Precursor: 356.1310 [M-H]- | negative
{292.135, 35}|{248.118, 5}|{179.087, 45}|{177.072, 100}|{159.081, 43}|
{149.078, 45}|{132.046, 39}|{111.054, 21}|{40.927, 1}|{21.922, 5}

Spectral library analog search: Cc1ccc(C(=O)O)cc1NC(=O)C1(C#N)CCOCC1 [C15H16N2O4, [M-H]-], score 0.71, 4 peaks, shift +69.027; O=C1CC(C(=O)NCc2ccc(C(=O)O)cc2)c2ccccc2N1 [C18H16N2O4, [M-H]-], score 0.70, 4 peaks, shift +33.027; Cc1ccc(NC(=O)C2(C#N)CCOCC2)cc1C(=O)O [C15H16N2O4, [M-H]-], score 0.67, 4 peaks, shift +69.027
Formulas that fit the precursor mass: C20H20FNO4 (+1.8 ppm), C15H20F5NO3 (+5.4 ppm), C10H24N5O7P (-8.6 ppm); 70 CHNOPSFCl formulas within 10 ppm
State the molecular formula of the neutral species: C20H20FNO4
Major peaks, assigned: 292.135 C19H18NO2-, 177.072 C11H10FO-, 159.081 C11H11O-, 149.078 C10H10F-, 132.046 C8H6NO-
Tentative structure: O=C(O)c1cccc(CNC(=O)C2(c3cccc(F)c3)CCOCC2)c1
Instrument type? Bruker timsTOF Pro 2
Energy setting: 40 eV
CCS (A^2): 187.0
